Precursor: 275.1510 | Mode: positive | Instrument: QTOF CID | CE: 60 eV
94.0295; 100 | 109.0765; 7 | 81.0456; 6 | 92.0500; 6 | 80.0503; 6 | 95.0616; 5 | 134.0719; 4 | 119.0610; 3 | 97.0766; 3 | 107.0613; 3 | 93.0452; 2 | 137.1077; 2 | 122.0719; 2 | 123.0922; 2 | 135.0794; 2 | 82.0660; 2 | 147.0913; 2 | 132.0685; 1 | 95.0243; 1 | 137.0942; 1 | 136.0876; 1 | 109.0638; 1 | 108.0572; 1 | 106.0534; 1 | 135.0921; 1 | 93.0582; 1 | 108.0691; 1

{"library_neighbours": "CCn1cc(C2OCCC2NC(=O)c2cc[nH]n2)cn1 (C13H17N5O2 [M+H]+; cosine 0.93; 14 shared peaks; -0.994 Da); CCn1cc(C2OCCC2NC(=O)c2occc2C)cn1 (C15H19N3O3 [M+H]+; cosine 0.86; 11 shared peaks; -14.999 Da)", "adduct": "[M+H]+", "formula": "C14H18N4O2", "precursor_ion": "C14H19N4O2+", "groups": "amide, pyrazole", "smiles": "c1[nH]ccc1C(=O)NC1CCOC1c1cnn(CC)c1"}
